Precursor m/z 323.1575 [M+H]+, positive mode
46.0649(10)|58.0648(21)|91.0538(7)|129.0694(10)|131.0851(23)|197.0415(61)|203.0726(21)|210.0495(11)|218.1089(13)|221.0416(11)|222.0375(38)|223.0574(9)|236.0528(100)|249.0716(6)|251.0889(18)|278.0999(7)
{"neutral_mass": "322.1504", "candidate_formulas": "C20H22N2S (-0.5 ppm), C15H25F2O3P (-2.2 ppm), C8H22F3N6O2P (+2.6 ppm); 21 CHNOPSFCl formulas within 5 ppm", "formula": "C20H22N2S", "fragments": "251.0889 C17H15S+, 236.0528 C15H10NS+, 222.0375 C14H8NS+, 218.1089 C17H14+, 203.0726 C15H9N+, 197.0415 C13H9S+, 131.0851 C10H11+, 58.0648 C3H8N+", "groups": "tertiary amine, nitrile, benzene ring", "smiles": "CN(C)CCCC1c2ccccc2Sc2ccccc2C1C#N", "instrument": "Orbitrap ID-X", "collision_energy": "60% (normalized)"}
